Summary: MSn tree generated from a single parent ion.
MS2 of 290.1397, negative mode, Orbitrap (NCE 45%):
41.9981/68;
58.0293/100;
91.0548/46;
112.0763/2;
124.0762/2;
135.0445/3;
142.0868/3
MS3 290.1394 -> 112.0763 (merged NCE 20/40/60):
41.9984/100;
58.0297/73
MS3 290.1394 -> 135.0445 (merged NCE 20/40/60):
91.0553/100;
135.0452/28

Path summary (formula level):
C16H20NO4- -(C10H10O3)-> C6H10NO-
C16H20NO4- -(C8H13NO2)-> C8H7O2-
1. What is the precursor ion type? [M-H]-
2. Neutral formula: C16H21NO4
3. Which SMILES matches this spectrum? O=C(CC1CCCCO1)NCCc1cccc(C(=O)O)c1
